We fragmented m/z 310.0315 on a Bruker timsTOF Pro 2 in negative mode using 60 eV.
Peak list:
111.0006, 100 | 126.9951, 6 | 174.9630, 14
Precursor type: [M-H]-
Top-ranked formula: C14H14ClNO3S
Note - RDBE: 8
Output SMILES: CCOc1ccc(NS(=O)(=O)c2ccc(Cl)cc2)cc1
